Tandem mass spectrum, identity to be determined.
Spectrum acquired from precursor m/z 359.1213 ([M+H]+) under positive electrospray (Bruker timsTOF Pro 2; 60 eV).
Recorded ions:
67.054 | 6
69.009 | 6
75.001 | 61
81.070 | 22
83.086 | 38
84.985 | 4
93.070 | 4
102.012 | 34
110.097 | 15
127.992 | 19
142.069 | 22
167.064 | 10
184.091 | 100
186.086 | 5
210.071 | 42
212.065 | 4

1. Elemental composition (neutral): C14H22N4O3S2
2. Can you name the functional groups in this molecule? urea
3. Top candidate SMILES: O=C(Nc1nnc(C2CCCCC2)s1)NC1CCS(=O)(=O)CC1
4. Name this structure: 3-(5-cyclohexyl-1,3,4-thiadiazol-2-yl)-1-(1,1-dioxo-1lambda6-thian-4-yl)urea
